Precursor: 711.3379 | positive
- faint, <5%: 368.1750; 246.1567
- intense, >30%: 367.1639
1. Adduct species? [2M+Na]+
2. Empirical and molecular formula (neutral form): C19H24N2O4
3. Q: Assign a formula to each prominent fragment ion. 367.1639 C19H24N2NaO4+
4. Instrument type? Bruker timsTOF Pro 2
5. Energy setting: stepped 20/40/60 eV
6. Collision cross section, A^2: 248.7
